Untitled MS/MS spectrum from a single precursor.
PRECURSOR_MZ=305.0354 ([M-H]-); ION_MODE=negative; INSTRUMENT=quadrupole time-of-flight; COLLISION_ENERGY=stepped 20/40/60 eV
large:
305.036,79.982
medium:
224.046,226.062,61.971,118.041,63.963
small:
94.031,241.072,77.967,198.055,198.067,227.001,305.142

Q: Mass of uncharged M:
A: 306.0423
Q: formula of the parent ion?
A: C12H9N4O4S-
Q: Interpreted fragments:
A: 226.062 C12H8N3O2-; 224.046 C12H6N3O2-; 118.041 C6H4N3-; 79.982 H2NO2S-; 63.963 O2S-; 61.971 NOS-
Q: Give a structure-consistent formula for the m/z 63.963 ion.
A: O2S-
Q: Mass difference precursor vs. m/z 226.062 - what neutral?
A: HNO2S
Q: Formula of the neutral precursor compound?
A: C12H10N4O4S
Q: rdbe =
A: 10
Q: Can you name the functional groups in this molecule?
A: sulfonamide, pyridine, furan
Q: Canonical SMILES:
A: Cc1oc(-c2nc(-c3ccccn3)no2)cc1S(N)(=O)=O
